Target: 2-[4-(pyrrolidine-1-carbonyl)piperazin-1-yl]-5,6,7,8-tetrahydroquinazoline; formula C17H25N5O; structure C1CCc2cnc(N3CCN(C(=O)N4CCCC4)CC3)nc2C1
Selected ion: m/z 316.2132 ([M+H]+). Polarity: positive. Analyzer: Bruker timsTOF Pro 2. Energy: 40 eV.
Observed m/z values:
98.061 74 C5H8NO+
133.077 3 C8H9N2+
150.103 3 C8H12N3+
174.103 4 C10H12N3+
176.119 31 C10H14N3+
200.118 2 C12H14N3+
202.097 2 C11H12N3O+
202.134 27 C12H16N3+
203.130 37 C11H15N4+
217.146 3 C12H17N4+
245.140 100 C13H17N4O+
Ion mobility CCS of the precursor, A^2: 172.1
